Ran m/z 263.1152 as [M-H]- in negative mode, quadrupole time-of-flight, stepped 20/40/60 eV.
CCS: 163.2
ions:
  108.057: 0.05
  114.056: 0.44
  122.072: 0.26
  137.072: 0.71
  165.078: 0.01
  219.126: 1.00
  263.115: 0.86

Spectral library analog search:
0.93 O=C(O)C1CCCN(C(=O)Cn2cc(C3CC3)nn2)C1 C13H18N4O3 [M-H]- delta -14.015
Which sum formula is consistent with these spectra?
C12H16N4O3
Assigned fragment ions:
219.126 C11H15N4O-, 122.072 C6H8N3-, 114.056 C5H8NO2-
Which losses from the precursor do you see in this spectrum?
CO2 (carbon dioxide) to 219.126
Putative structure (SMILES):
O=C(O)C1CCN(C(=O)Cn2cc(C3CC3)nn2)C1
